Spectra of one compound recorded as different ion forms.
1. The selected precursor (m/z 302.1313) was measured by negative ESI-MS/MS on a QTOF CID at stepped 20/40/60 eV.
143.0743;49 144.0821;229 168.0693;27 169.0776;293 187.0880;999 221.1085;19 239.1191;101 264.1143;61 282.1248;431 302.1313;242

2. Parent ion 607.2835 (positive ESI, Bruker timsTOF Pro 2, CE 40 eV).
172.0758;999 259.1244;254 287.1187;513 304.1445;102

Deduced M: 303.1386 from 302.1313 as [M-H]-; 303.1381 from 607.2835 as [2M+H]+.
1. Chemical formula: C16H18FN3O2
2. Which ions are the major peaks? from the [M-H]- precursor, 282.1248 C16H16N3O2-, 239.1191 C15H15N2O-, 187.0880 C11H11N2O-, 169.0776 C11H9N2-, 144.0821 C10H10N-
3. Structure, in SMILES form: c1c(C(=O)N2CC(F)CC2C(N)=O)[nH]c2cc(C)cc(C)c12
